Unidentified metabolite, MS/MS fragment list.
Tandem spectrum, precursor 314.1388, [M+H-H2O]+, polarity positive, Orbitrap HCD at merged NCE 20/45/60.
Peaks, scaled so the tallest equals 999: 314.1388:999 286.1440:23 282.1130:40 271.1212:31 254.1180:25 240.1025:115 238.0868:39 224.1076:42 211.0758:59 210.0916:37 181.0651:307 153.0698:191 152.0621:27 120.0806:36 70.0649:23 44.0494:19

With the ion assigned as [M+H-H2O]+, the free molecule has mass 314.1388 + 17.0033 = 331.1421.
Got 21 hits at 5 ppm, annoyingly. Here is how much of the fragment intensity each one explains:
C9H23FN5O5P 0.0 ppm, 94%
C18H21NO5 +0.3 ppm, 100%
C10H25N3O7S +2.3 ppm, 96%
C12H22N5O4P +3.5 ppm, 77%
Scoring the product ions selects C18H21NO5 (mass error +0.3 ppm, RDBE 9).
Subformula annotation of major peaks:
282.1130 C17H16NO3+, loss of methanol (CH4O)
271.1212 C16H17NO3+, loss of C2H3O
240.1025 C15H14NO2+, loss of C3H6O2 (methyl acetate or propionic acid)
238.0868 C15H12NO2+, loss of C3H8O2
224.1076 C15H14NO+, loss of C3H6O3
211.0758 C14H11O2+, loss of C4H9NO2
210.0916 C14H12NO+, loss of C4H8O3
181.0651 C13H9O+, loss of C5H11NO3
120.0806 C8H10N+, loss of C10H10O4
Substructure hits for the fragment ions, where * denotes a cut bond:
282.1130 *C1C=CC23c4cc5c(cc4COC2(*)CN(C)C3C1)OCO5
What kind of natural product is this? Alkaloids; Tyrosine alkaloids; Amarylidaceae alkaloids
It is Tazettine, C18H21NO5; SMILES string COC1C=CC23c4cc5c(cc4COC2(O)CN(C)C3C1)OCO5.
